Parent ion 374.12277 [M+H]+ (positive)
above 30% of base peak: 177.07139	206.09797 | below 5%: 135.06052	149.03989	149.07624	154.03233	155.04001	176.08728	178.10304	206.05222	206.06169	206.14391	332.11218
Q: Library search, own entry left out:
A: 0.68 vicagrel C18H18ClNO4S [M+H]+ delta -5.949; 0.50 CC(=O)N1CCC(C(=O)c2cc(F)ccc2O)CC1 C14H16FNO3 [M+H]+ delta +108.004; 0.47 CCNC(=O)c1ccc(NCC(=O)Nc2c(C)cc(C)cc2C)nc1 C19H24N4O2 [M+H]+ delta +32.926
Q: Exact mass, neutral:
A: 373.1148
Q: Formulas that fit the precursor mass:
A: C14H26Cl2FN3OS (-0.7 ppm), C20H20FNO3S (+1.9 ppm), C16H19N7S2 (+3.1 ppm); 58 CHNOPSFCl formulas within 5 ppm
Q: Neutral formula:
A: C20H20FNO3S
Q: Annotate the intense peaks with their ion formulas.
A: 206.09797 C12H13FNO+; 177.07139 C11H10FO+; 149.07624 C10H10F+
Q: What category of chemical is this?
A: Organoheterocyclic compounds / Thienopyridines
Q: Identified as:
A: Prasugrel
Q: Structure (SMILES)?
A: CC(=O)Oc1cc2c(s1)CCN(C(C(=O)C1CC1)c1ccccc1F)C2
Q: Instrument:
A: Orbitrap ID-X
Q: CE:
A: NCE 30
